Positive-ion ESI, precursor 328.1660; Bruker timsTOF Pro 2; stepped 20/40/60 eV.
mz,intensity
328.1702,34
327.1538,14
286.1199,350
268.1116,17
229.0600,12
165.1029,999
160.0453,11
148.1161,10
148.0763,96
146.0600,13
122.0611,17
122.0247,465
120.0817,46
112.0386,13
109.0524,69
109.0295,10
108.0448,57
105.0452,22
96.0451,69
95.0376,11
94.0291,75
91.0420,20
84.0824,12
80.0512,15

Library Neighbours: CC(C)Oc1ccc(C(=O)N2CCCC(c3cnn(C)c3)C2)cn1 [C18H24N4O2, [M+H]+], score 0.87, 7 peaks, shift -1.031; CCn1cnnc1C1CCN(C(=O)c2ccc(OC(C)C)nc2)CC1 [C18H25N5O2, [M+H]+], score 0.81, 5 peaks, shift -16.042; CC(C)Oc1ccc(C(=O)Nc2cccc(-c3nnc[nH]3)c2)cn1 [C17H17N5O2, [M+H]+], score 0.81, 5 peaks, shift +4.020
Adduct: [M+H]+
Formula: C18H21N3O3
Fragments: 286.1199 C15H16N3O3+, 165.1029 C9H13N2O+, 148.0763 C9H10NO+, 122.0247 C6H4NO2+, 94.0291 C5H4NO+
Smiles: CC(C)Oc1cc(CN(C(=O)c2cccnc2O)C2CC2)ccn1
Name: N-cyclopropyl-2-hydroxy-N-{[2-(propan-2-yloxy)pyridin-4-yl]methyl}pyridine-3-carboxamide
